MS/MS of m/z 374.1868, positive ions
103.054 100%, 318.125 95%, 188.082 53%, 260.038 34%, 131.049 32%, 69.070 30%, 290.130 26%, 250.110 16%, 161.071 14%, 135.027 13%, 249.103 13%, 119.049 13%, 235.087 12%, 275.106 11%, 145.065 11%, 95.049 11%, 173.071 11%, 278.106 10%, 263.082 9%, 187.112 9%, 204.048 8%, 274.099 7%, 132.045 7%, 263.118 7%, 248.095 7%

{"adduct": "[M+H]+", "candidate_formulas": "C15H25ClFN7O (+0.6 ppm), C23H23N3O2 (+1.3 ppm), C18H24ClN7 (+3.6 ppm), C11H27N5O9 (-3.6 ppm); 35 CHNOPSFCl formulas within 5 ppm", "formula": "C23H23N3O2", "smiles": "COc1ccc(-n2nc(-c3ccc4c(c3)CCC(C)(C)O4)cc2CC#N)cc1", "name": "[3-(2,2-dimethyl-3,4-dihydro-2H-chromen-6-yl)-1-(4-methoxyphenyl)-1H-pyrazol-5-yl]acetonitrile", "instrument": "Orbitrap ID-X", "collision_energy": "NCE 60"}
